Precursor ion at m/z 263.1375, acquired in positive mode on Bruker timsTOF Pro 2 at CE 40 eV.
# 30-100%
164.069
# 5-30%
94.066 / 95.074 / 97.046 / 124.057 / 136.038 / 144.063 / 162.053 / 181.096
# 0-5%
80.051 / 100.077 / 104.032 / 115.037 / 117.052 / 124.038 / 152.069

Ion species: [M+H]+. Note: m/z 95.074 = C6H9N+. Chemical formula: C12H17F3N2O. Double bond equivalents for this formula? 4. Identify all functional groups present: amide; secondary amine; piperidine; pyrrolidine; trifluoromethyl. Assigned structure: O=C(NCC12CNCC1(C(F)(F)F)C2)C1CCC1. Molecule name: rac-N-{[(1R,5S)-5-(trifluoromethyl)-3-azabicyclo[3.1.0]hexan-1-yl]methyl}cyclobutanecarboxamide.
